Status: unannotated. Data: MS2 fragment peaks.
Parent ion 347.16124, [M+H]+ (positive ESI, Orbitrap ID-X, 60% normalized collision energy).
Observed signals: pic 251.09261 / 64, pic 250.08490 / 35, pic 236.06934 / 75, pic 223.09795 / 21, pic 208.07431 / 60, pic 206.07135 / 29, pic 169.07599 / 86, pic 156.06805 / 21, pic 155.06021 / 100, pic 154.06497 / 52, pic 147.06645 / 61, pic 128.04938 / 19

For [M+H]+ the neutral molecule weighs 347.16124 - 1.0073 = 346.1540.
34 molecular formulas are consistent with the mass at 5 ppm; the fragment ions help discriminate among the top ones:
C19H26N2S2 +0.6 ppm, 61%
C19H18N6O -0.7 ppm, 100%
C18H22N2O5 +3.2 ppm, 45%
C16H19FN6O2 -4.0 ppm, 67%
The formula C19H18N6O best accounts for the observed fragments, at -0.7 ppm and RDBE 14.
Sub-formulas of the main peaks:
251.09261 C14H11N4O+, loss of C5H8N2
236.06934 C13H8N4O+, loss of C6H11N2
208.07431 C12H8N4+, loss of C7H11N2O
169.07599 C11H9N2+, loss of C8H10N4O
154.06497 C11H8N+, loss of C8H11N5O
These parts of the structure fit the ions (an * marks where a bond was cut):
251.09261 *Cc1cccc(C(=O)Nc2cn3cccnc3n2)c1
236.06934 *c1cccc(C(=O)Nc2cn3cccnc3n2)c1
Formula C19H18N6O - structure Cc1cc(C)n(Cc2cccc(C(=O)Nc3cn4cccnc4n3)c2)n1.
Isomers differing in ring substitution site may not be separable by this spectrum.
